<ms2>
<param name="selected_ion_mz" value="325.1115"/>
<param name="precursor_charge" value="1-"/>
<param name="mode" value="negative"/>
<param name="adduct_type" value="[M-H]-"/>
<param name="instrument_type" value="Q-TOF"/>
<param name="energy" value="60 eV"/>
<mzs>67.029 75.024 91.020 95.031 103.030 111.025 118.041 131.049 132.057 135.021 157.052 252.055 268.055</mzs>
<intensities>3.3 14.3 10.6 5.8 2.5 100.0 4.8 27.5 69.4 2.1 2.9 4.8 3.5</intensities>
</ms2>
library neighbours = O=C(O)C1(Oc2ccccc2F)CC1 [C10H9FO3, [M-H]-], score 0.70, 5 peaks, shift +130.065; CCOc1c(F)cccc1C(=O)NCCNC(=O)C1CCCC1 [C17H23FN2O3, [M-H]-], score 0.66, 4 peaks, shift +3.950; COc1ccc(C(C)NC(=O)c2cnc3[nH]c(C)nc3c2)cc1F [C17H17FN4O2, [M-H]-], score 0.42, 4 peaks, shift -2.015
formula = C17H15FN4O2
precursor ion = C17H14FN4O2-
fragments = 131.049 C9H7O-; 111.025 C6H4FO-; 95.031 C6H4F-; 75.024 C6H3-; 67.029 C3H3N2-
smiles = CCOc1c(F)cccc1C(=O)Nc1cnccc1-n1cccn1
